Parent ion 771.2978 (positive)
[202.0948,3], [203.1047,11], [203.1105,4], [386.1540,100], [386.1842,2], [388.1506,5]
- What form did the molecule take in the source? [2M+H]+
- Formula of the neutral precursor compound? C20H23N3O3S
- Resolved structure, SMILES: c1cc(NS(=O)(=O)c2c(C)cc(C)cc2C)cc2nc(C3CCCO3)[nH]c12
- What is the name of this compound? 2,4,6-trimethyl-N-[2-(oxolan-2-yl)-1H-1,3-benzodiazol-5-yl]benzene-1-sulfonamide
- MS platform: Bruker timsTOF Pro 2
- CE: stepped 20/40/60 eV
- CCS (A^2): 272.3
